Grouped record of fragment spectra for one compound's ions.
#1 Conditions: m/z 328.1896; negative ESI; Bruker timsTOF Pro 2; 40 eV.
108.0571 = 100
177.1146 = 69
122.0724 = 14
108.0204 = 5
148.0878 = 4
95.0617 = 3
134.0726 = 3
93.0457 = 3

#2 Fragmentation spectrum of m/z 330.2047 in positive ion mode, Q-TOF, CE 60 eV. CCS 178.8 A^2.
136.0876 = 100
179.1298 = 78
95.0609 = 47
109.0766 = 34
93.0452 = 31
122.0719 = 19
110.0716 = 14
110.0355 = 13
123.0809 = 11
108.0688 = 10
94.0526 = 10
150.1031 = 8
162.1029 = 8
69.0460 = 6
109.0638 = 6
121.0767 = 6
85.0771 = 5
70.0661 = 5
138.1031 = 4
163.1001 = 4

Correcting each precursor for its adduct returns 329.1969 from 328.1896 as [M-H]-; 329.1974 from 330.2047 as [M+H]+.
{"formula": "C16H23N7O", "fragments": "from the [M+H]+ precursor, 179.1298 C9H15N4+; 136.0876 C7H10N3+; 109.0766 C6H9N2+; 95.0609 C5H7N2+; 93.0452 C5H5N2+", "smiles": "Cc1nccc(N2CCN(C(=O)Nc3cnn(C(C)C)c3)CC2)n1"}
